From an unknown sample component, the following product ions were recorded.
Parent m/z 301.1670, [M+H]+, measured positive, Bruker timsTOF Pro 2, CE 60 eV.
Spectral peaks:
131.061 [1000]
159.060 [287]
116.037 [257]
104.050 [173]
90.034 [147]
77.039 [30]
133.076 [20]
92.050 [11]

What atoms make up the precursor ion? C16H21N4O2+
Any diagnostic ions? 77.039 = phenyl
Which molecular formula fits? C16H20N4O2
Equivalents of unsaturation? 9
Which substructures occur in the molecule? amide, lactam, benzene ring, imidazole
Give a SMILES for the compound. CC(CN1CCCC1=O)NC(=O)c1ccc2c(c1)ncn2C
State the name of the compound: 1-methyl-N-[1-(2-oxopyrrolidin-1-yl)propan-2-yl]-1H-1,3-benzodiazole-5-carboxamide
